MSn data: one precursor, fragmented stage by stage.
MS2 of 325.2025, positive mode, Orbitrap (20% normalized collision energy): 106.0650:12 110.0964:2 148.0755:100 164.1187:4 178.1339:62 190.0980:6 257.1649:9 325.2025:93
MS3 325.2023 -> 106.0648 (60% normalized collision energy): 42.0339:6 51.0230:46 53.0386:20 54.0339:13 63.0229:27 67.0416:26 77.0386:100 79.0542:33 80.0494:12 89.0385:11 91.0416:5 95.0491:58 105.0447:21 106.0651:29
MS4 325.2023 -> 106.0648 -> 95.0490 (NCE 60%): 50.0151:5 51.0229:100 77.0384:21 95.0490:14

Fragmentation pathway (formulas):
C19H25N4O+ -(C12H17N3O)-> C7H8N+
Which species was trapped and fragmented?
[M+H]+
What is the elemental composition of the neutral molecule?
C19H24N4O
Translate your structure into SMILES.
CC(=O)Nc1ccc(CN2C3CCC2CC(n2cccn2)C3)cc1
